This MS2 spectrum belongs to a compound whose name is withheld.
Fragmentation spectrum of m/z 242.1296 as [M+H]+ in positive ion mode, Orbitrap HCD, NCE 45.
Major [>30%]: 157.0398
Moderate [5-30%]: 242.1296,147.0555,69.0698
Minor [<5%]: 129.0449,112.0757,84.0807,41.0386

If [M+H]+ is correct, the neutral compound is 242.1296 - 1.0073 = 241.1223 Da.
Formula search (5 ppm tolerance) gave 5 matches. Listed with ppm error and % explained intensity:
C11H16FN3O2 -1.4 ppm, 13%
C6H17ClFN7 +2.2 ppm, 96%
C14H15N3O +3.4 ppm, 100%
C12H20NO2P -3.5 ppm, 13%
C13H20ClNO -4.2 ppm, 13%
Evidence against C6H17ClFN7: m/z 112.0757 is matched only by C6H10NO+ from C14H15N3O.
The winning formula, C14H15N3O, shows a +3.4 ppm deviation and RDBE 9.
Product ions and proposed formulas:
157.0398 C9H5N2O+, loss of piperidine (C5H11N)
112.0757 C6H10NO+, loss of C8H6N2
69.0698 C5H9+, loss of C9H7N3O
Here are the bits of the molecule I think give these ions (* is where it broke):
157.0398 *C(=O)c1ccc2nccnc2c1
112.0757 *C(=O)N1CCCCC1
69.0698 *CCCCC*
Class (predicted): N-acylpiperidines
Matched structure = Ampalex, C14H15N3O, O=C(c1ccc2nccnc2c1)N1CCCCC1
